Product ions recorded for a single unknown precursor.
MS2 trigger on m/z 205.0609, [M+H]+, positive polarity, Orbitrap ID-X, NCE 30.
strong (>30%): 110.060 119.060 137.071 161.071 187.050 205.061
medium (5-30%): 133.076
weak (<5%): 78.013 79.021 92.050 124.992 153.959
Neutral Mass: 204.0535
Fragments: 187.050 C10H7N2O2+; 161.071 C9H9N2O+; 119.060 C7H7N2+
Formula: C10H8N2O3
Rdbe: 8
Groups: carboxylic acid, pyridine, pyrimidine
Smiles: c1nc2ccc(C)cn2c(=O)c1C(=O)O
